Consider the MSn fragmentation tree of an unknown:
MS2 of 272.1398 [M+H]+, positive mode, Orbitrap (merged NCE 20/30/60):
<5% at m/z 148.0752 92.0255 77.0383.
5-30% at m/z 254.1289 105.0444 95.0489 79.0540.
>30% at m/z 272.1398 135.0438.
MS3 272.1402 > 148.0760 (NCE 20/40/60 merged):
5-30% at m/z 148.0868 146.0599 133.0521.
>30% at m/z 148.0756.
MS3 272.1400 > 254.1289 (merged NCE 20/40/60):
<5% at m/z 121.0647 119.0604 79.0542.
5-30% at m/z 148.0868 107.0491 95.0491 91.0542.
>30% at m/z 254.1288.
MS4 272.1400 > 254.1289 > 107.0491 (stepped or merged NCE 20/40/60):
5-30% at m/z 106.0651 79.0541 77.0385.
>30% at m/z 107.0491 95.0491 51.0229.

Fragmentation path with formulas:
C15H18N3O2+ -(H2O)-> C15H16N3O+ -(C8H9N3)-> C7H7O+
- So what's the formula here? C15H17N3O2
- Compound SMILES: COc1ccccc1C(=O)Nc1n[nH]c(C2CC2)c1C
